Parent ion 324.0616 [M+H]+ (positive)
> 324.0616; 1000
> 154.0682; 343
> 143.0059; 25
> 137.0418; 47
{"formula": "C16H15ClFNOS", "fragments": "154.0682 C8H12NS+, 137.0418 C8H9S+", "smiles": "O=C(Cc1c(F)cccc1Cl)N1CCC(c2ccsc2)C1", "instrument": "Orbitrap ID-X", "collision_energy": "NCE 20%"}
